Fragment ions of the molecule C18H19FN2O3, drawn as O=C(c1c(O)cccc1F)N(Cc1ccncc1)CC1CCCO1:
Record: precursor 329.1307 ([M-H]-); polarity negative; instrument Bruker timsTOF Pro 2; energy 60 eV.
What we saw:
[89.026,16] [92.026,16](C6H4O-) [110.018,55](C6H3FO-) [111.026,37](C6H4FO-) [118.030,79](C7H4NO-) [146.027,19] [181.053,20](C12H7NO-) [182.060,12](C12H8NO-) [194.063,19](C10H9FNO2-) [195.057,100] [208.062,17](C13H8N2O-) [223.051,76](C13H7N2O2-).
